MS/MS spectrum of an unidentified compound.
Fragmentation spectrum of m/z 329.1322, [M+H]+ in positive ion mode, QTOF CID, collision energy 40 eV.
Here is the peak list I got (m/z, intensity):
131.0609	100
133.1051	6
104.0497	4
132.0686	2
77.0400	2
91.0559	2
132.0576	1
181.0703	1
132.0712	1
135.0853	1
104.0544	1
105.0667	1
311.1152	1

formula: C18H20N2O2S
name: 4-tert-butyl-N-(cyanomethyl)-N-phenylbenzene-1-sulfonamide
smiles: CC(C)(C)c1ccc(S(=O)(=O)N(CC#N)c2ccccc2)cc1
